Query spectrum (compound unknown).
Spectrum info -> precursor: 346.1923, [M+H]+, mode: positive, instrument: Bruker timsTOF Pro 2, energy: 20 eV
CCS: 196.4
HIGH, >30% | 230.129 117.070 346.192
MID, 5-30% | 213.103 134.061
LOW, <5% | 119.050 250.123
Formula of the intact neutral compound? C22H23N3O
What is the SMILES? Cc1cc(C)n(Cc2cccc(C(=O)NC3CCc4ccccc43)c2)n1
Best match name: N-(2,3-dihydro-1H-inden-1-yl)-3-[(3,5-dimethyl-1H-pyrazol-1-yl)methyl]benzamide
